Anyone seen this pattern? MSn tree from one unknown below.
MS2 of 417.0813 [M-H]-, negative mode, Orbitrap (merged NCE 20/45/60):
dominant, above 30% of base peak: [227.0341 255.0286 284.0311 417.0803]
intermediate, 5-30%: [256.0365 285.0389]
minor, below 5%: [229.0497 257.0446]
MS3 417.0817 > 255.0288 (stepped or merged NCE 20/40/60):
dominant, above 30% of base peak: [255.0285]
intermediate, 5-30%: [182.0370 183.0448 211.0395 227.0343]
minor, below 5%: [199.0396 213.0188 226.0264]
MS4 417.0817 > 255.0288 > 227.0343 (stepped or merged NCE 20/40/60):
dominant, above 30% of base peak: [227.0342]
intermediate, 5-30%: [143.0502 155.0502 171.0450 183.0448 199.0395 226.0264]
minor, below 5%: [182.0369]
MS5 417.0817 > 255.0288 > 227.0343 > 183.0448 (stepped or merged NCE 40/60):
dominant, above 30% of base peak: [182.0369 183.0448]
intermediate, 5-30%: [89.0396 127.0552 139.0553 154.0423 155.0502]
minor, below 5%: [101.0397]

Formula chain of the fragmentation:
C20H17O10- -(C6H10O5)-> C14H7O5- -(CO)-> C13H7O4- -(CO2)-> C12H7O2-
Proposed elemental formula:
C20H18O10
Natural-product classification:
Shikimates and Phenylpropanoids > Flavonoids
Report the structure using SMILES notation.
O=c1c(OC2OCC(O)C(O)C2O)c(-c2ccc(O)cc2)oc2cc(O)cc(O)c12
Found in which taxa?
Rosa gallica, Rosa chinensis
